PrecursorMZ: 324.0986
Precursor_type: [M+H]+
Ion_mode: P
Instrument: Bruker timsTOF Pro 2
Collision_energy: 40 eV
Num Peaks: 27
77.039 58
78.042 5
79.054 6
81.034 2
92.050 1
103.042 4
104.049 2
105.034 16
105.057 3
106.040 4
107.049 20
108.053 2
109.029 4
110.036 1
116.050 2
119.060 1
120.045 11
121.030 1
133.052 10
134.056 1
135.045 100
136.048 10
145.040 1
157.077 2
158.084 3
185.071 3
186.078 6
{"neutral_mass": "323.0906", "precursor_ion": "C17H14N3O4+", "fragments": "135.045 C8H7O2+, 120.045 C7H6NO+, 107.049 C7H7O+, 105.034 C7H5O+, 77.039 C6H5+", "diagnostic_ions": "77.039 = phenyl", "formula": "C17H13N3O4", "rdbe": "13", "groups": "amide, benzene ring", "smiles": "O=C(Nc1nonc1-c1ccccc1)C1COc2ccccc2O1"}
